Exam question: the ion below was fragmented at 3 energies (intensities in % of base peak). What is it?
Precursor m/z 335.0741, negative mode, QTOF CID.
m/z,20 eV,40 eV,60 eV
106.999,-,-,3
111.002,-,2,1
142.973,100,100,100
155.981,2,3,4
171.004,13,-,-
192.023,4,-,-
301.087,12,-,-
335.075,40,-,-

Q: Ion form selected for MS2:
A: [M-H]-
Q: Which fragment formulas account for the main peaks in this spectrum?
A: 171.004 C8H8ClS-; 142.973 C6H4ClS-
Q: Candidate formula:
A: C15H17ClN4OS
Q: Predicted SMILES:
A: CC(Sc1ccc(Cl)cc1)C(=O)NCc1nnc2n1CCC2
